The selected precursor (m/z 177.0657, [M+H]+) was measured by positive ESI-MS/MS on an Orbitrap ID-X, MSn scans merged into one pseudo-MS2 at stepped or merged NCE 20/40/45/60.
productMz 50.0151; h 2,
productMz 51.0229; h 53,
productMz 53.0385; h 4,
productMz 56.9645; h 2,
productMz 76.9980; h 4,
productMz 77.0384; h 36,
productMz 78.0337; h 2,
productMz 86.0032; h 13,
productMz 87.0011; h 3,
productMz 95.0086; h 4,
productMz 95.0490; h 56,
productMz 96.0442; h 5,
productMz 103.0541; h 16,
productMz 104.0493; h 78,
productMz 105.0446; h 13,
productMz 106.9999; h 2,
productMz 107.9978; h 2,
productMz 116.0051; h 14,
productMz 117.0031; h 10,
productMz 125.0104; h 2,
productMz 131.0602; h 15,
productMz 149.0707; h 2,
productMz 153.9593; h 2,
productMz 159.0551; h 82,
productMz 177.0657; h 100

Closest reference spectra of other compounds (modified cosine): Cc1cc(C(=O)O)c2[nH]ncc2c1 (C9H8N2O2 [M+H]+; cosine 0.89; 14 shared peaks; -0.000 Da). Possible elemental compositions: C9H8N2O2 (-0.9 ppm), C4H9ClN6 (+4.0 ppm). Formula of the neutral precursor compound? C9H8N2O2. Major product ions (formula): 159.0551 C9H7N2O+, 131.0602 C8H7N2+, 77.0384 C6H5+. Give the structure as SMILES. c12cc(C)ccc1[nH]nc2C(=O)O.
